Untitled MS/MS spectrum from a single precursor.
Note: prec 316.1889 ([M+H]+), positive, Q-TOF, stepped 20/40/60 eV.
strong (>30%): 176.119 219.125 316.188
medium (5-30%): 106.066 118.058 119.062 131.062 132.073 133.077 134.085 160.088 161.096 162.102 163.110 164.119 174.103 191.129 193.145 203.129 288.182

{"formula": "C15H21N7O", "smiles": "CN(C)c1ccc(C2CCCN2C(=O)c2cnnn2CC)nn1"}
